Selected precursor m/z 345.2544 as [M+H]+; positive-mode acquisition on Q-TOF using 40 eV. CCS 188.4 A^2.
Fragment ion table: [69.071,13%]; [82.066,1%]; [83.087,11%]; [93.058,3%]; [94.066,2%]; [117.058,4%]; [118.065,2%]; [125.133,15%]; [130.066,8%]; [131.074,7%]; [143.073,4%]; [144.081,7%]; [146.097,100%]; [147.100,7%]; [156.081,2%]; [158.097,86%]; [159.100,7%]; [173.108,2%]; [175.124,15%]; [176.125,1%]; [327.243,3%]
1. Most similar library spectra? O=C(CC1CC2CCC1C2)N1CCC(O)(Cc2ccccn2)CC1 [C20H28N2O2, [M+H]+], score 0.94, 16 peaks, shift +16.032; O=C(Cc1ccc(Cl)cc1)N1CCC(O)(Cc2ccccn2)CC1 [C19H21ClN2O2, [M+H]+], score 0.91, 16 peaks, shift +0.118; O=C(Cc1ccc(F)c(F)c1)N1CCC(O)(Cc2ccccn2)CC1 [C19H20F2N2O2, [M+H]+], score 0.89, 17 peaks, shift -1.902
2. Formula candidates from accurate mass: C18H33FN2O3 (-1.2 ppm), C21H32N2O2 (+2.2 ppm), C19H37O3P (-2.6 ppm), C19H31F3N2 (+9.3 ppm); 15 CHNOPSFCl formulas within 10 ppm
3. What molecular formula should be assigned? C21H32N2O2
4. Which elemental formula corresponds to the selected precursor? C21H33N2O2+
5. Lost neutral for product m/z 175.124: C10H18O2
6. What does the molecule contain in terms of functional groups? amide, alcohol, pyridine, piperidine
7. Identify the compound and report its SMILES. CC1CC(C(=O)N2CCC(O)(Cc3ccccn3)CC2)CC(C)(C)C1
